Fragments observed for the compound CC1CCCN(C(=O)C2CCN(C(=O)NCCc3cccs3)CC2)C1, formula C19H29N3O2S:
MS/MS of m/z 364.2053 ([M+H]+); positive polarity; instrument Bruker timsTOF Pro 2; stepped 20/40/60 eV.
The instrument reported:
- 237.1604	100.0 [C13H21N2O2+]
- 194.1545	58.8 [C12H20NO+]
- 364.2063	32.4 [C19H30N3O2S+]
- 126.0918	22.4 [C7H12NO+]
- 100.1124	16.3 [C6H14N+]
- 112.0761	9.8 [C6H10NO+]
- 83.0855	7.4 [C6H11+]
- 84.0815	6.5 [C5H10N+]
- 211.1807	5.1 [C12H23N2O+]
- 98.0969	4.7 [C6H12N+]
- 254.1865	2.8 [C13H24N3O2+]
- 111.0268	2.3 [C6H7S+]
